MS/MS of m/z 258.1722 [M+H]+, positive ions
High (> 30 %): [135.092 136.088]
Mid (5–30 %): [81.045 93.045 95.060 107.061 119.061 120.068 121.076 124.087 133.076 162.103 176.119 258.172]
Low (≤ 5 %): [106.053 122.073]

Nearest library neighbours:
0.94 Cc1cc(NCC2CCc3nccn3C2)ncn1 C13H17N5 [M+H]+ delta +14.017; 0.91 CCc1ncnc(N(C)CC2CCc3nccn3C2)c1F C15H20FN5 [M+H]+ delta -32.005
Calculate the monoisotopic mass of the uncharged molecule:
257.1640
What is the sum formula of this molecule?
C14H19N5
Product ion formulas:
176.119 C10H14N3+; 136.088 C7H10N3+; 135.092 C8H11N2+
Detected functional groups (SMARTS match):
imidazole, pyrimidine
Which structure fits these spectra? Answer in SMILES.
c12nccn1CC(CN(C)c1cc(C)ncn1)CC2
Compound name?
N-({5H,6H,7H,8H-imidazo[1,2-a]pyridin-6-yl}methyl)-N,6-dimethylpyrimidin-4-amine
Instrument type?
Bruker timsTOF Pro 2
CE:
40 eV
Collision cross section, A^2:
160.9
